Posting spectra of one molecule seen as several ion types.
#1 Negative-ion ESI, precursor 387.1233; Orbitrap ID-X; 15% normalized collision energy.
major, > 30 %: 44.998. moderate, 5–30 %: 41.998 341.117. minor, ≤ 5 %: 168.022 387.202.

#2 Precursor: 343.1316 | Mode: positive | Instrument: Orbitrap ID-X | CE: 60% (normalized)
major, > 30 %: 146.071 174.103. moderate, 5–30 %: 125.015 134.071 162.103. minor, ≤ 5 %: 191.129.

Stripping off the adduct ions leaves 342.1251 from 387.1233 as [M+HCOO]-, 342.1243 from 343.1316 as [M+H]+.
{"formula": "C18H19ClN4O", "fragments": "from the [M+HCOO]- precursor, 341.117 C18H18ClN4O-, 168.022 C8H7ClNO-, 41.998 CNO-", "smiles": "CCn1c(CCNC(=O)Cc2ccc(Cl)cc2)nc2cccnc21", "name": "2-(4-CHLOROPHENYL)-N-(2-{3-ETHYL-3H-IMIDAZO[4,5-B]PYRIDIN-2-YL}ETHYL)ACETAMIDE"}
